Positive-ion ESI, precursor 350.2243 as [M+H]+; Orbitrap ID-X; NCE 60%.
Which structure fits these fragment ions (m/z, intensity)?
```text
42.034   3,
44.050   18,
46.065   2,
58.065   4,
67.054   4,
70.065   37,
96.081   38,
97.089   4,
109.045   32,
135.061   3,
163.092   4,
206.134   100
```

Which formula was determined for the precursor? C19H29FN3O2+
Which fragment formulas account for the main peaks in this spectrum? 206.134 C13H17FN+; 109.045 C7H6F+; 96.081 C6H10N+; 70.065 C4H8N+; 44.050 C2H6N+
Precursor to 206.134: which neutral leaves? C6H12N2O2
So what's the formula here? C19H28FN3O2
functional_groups: amide; tertiary amine; benzene ring; piperidine; aryl fluoride
Molecular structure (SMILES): CC(NC(=O)CN1CCC(Cc2cccc(F)c2)CC1)C(=O)N(C)C
